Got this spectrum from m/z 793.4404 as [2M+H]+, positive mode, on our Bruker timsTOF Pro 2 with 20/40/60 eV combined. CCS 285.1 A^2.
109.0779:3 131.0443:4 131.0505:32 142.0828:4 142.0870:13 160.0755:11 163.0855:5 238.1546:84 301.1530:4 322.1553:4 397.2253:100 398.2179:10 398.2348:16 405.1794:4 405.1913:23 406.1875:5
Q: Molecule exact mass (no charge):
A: 396.2161
Q: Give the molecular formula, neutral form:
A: C22H28N4O3
Q: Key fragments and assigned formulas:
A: 397.2253 C22H29N4O3+; 238.1546 C12H20N3O2+; 131.0505 C9H7O+
Q: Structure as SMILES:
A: COCCN1C(=O)CC(CNCc2cc3ccccc3o2)C1c1cnn(C)c1C
